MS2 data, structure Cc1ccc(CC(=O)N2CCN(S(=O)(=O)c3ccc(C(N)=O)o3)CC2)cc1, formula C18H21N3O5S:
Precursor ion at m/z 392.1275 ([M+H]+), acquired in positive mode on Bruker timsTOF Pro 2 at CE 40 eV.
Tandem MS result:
105.0707 100
112.0401 22
260.0710 14
85.0770 10
149.0387 7
83.0615 6
95.0134 5
103.0554 4
77.0394 4
79.0552 3
